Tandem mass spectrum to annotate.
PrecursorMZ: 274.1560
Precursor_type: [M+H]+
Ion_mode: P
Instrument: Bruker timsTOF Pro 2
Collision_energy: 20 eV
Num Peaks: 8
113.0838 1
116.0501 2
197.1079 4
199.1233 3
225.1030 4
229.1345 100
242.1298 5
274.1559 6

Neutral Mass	273.1477
Fragments	242.1298 C14H16N3O+; 229.1345 C14H17N2O+; 197.1079 C13H13N2+
Formula	C15H19N3O2
Rdbe	8
Smiles	COCC1(C(N)=O)CCCN1Cc1ccccc1C#N
Name	1-[(2-cyanophenyl)methyl]-2-(methoxymethyl)pyrrolidine-2-carboxamide
